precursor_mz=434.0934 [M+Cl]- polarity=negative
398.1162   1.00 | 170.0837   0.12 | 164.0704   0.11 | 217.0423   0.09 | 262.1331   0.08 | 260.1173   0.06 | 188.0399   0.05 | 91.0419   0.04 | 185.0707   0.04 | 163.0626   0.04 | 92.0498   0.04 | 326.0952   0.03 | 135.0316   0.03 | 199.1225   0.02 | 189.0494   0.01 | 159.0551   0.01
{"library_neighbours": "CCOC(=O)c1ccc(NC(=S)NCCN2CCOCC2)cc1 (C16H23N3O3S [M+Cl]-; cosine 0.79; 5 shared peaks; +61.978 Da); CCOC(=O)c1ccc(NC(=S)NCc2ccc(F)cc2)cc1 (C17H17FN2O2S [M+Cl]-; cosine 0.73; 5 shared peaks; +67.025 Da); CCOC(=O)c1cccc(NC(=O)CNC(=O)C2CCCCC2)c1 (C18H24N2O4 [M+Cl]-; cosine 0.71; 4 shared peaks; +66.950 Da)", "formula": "C20H21N3O4S", "precursor_ion": "C20H21ClN3O4S-", "fragments": "398.1162 C20H20N3O4S-; 164.0704 C9H10NO2-; 163.0626 C9H9NO2-; 92.0498 C6H6N-; 91.0419 C6H5N-", "neutral_losses": "ClH (hydrogen chloride) to 398.1162", "class": "Azoles / Pyrazoles", "smiles": "CCOC(=O)c1cccc(NS(=O)(=O)c2cc(-c3cc(C)[nH]n3)ccc2C)c1", "name": "ETHYL 3-[2-METHYL-5-(3-METHYL-1H-PYRAZOL-5-YL)BENZENESULFONAMIDO]BENZOATE", "instrument": "Orbitrap ID-X, MSn scans merged into one pseudo-MS2", "collision_energy": "merged NCE 15/20/40/60"}
